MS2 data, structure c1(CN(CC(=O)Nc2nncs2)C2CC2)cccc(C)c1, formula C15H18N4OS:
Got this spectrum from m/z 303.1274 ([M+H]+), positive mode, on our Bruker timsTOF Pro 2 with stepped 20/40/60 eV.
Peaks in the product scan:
77.039, 7 C6H5+;
79.055, 7 C6H7+;
103.055, 6 C8H7+;
105.071, 100 C8H9+;
145.102, 3 C11H13+;
174.128, 29 C12H16N+;
202.123, 17 C13H16NO+;
206.075, 4;
303.128, 12 C15H19N4OS+
CCS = 168.7
